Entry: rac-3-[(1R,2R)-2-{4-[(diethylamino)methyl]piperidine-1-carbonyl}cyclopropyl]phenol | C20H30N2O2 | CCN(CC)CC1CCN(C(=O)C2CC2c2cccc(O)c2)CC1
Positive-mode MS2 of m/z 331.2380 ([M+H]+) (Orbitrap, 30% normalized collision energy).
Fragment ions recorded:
**> 30 %** 98.096
**5–30 %** 133.065; 161.060
**≤ 5 %** 258.149; 331.238
